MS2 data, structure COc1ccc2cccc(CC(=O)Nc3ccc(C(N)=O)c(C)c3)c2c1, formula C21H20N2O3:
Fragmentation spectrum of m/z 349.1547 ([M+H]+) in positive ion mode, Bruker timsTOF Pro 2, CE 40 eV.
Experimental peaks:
93.058 (25, C6H7N+), 106.066 (42, C7H8N+), 108.081 (136, C7H10N+), 128.062 (47, C10H8+), 134.060 (317, C8H8NO+), 151.087 (84, C8H11N2O+), 156.058 (37, C11H8O+), 171.081 (999, C12H11O+)
